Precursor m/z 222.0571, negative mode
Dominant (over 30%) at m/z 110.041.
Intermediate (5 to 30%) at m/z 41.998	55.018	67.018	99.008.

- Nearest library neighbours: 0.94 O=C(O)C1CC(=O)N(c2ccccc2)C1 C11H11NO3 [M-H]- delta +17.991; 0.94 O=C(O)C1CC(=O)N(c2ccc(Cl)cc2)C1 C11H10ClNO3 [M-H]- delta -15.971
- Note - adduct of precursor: [M-H]-
- Formula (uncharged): C11H10FNO3
- Annotated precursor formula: C11H9FNO3-
- Structure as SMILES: O=C(O)C1CC(=O)N(c2ccc(F)cc2)C1
- MS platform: Orbitrap ID-X
- CE: NCE 60%
